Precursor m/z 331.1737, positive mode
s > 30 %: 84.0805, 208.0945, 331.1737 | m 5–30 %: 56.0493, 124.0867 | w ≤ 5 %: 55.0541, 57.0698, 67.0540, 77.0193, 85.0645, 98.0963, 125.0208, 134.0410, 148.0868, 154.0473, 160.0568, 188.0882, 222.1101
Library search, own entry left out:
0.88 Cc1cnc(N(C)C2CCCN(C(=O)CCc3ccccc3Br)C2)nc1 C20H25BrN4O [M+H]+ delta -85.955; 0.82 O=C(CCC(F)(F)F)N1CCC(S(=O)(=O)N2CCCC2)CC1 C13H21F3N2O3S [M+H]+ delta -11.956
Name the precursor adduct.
[M+H]+
Theoretical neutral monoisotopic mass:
330.1667
Candidate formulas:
C13H18N10O (-0.2 ppm), C15H21F3N4O (-1.0 ppm), C11H28FN4O2PS (+2.9 ppm), C17H25ClF2N2 (-3.1 ppm), C14H25F3O5 (+3.1 ppm); 22 CHNOPSFCl formulas within 5 ppm
Which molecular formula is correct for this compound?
C15H21F3N4O
Main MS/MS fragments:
208.0945 C9H13F3NO+, 188.0882 C9H12F2NO+, 148.0868 C8H10N3+, 125.0208 C4H4F3O+, 124.0867 C6H10N3+, 84.0805 C5H10N+, 57.0698 C4H9+, 56.0493 C3H6N+
Groups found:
amide, piperidine, pyrimidine, trifluoromethyl
Give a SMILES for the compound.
C1CCC(N(C)c2ncc(C)cn2)CN1C(=O)CCC(F)(F)F
Instrument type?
Orbitrap ID-X
Which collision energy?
NCE 20/45/60 merged
